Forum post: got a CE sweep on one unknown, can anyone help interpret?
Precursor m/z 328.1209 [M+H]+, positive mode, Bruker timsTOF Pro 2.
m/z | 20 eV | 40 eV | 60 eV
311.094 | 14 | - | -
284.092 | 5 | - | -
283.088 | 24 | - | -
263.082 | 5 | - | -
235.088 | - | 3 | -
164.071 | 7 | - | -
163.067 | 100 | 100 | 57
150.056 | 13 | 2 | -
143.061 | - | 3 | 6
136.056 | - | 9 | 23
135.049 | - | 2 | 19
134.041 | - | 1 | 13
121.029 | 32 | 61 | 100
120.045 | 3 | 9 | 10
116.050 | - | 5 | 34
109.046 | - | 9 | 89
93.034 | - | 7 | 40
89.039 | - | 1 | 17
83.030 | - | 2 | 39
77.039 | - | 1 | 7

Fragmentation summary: 311.094 C16H12FN4O2+; 150.056 C8H8NO2+; 121.029 C7H5O2+; 109.046 C7H6F+; 93.034 C6H5O+; 89.039 C7H5+. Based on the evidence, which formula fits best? C16H14FN5O2. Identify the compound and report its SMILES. Cc1ccc(F)c(-n2nnnc2COc2ccccc2C(N)=O)c1.
